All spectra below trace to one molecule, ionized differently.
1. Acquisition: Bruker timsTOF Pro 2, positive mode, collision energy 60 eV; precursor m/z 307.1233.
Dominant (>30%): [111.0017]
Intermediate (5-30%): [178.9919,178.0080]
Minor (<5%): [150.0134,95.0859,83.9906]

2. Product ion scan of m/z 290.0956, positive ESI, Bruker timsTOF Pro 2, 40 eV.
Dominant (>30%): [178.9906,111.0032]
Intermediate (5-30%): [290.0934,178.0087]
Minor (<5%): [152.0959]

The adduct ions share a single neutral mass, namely 306.1160 from 307.1233 as [M+H]+; 306.1149 from 290.0956 as [M+H-NH3]+.
MolecularFormula: C14H18N4O2S
What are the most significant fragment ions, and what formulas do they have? from the [M+H]+ precursor, 178.9919 C7H3N2O2S+; 178.0080 C7H4N3OS+; 95.0859 C7H11+
2D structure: NCC1CCCCC1NC(=O)c1cnc2sccn2c1=O
